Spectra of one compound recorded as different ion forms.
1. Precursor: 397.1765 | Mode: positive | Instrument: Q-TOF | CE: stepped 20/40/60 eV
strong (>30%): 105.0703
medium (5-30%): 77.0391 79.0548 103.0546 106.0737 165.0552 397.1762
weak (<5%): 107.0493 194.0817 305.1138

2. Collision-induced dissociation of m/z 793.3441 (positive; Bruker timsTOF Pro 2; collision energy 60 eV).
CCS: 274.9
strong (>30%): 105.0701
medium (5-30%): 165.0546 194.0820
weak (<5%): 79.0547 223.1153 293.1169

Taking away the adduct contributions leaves 396.1692 from 397.1765 as [M+H]+; 396.1684 from 793.3441 as [2M+H]+.
FORMULA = C22H24N2O5
FRAGMENTS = from the [2M+H]+ precursor, 194.0820 C10H12NO3+, 165.0546 C9H9O3+, 105.0701 C8H9+
SMILES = Cc1ccc(CN2C(=O)CCC2C(=O)NCc2cccc(OCC(=O)O)c2)cc1
NAME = 2-{3-[({1-[(4-methylphenyl)methyl]-5-oxopyrrolidin-2-yl}formamido)methyl]phenoxy}acetic acid
